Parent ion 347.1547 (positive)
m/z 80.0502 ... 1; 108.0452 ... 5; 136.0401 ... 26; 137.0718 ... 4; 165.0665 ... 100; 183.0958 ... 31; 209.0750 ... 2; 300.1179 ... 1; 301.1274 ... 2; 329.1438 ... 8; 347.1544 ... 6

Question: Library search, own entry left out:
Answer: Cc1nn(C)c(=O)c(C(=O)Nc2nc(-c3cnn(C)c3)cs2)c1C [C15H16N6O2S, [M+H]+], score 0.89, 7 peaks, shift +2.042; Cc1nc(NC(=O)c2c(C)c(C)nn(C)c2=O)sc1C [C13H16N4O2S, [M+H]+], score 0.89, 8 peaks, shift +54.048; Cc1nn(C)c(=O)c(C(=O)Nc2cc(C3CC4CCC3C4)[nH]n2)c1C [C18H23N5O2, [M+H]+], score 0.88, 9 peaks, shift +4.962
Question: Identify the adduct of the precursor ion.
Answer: [M+H]+
Question: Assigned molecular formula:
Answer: C17H22N4O2S
Question: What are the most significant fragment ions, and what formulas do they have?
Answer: 329.1438 C17H21N4OS+; 183.0958 C9H15N2S+; 165.0665 C8H9N2O2+; 137.0718 C7H9N2O+; 136.0401 C7H6NO2+; 108.0452 C6H6NO+
Question: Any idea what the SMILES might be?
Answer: s1c(NC(=O)c2c(C)c(C)nn(C)c2=O)nc2c1CCCCCC2
Question: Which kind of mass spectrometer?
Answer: Bruker timsTOF Pro 2
Question: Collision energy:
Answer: 40 eV
Question: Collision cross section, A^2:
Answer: 184.3
